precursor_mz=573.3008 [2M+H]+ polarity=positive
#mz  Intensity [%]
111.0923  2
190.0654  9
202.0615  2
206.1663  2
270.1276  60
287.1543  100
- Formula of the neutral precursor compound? C12H22N4O2S
- Present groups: primary amine; sulfonamide; piperidine; imidazole
- Which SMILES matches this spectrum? C1CN(S(=O)(=O)c2cn(C(C)C)cn2)C(C)CC1N
- Proposed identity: 2-methyl-1-{[1-(propan-2-yl)-1H-imidazol-4-yl]sulfonyl}piperidin-4-amine
- Which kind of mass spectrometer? Bruker timsTOF Pro 2
- CE: 40 eV
- Collision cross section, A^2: 237.3
